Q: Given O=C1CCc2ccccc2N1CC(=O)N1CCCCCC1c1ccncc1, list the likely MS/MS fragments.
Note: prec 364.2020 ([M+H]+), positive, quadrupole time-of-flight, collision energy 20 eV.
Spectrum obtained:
	132.081: 3.2
	160.076: 36.1
	176.132: 2.1
	177.139: 29.9
	188.071: 100.0
	364.203: 69.1
Ion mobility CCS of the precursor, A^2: 190.9
